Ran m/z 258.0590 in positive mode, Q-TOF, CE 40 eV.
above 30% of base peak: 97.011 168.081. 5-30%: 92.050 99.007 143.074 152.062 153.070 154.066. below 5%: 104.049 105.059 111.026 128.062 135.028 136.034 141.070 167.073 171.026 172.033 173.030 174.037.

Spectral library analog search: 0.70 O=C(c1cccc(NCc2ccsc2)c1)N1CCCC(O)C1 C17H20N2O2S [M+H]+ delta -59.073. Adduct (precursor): [M+H-CH3OH]+. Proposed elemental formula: C15H15NO3S. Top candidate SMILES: COC(=O)c1cccc(NC(=O)CCc2cccs2)c1. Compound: methyl 3-[3-(thiophen-2-yl)propanamido]benzoate.
